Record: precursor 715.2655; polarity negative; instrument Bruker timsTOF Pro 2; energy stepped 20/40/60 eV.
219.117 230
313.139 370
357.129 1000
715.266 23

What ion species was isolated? [2M-H]-. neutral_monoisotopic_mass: 358.1363. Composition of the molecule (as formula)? C16H23FN2O4S. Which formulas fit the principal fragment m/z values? 313.139 C15H22FN2O2S-; 219.117 C9H19N2O2S-. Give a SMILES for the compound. CC1(C)CCCN(CCNS(=O)(=O)c2cc(F)cc(C(=O)O)c2)C1.
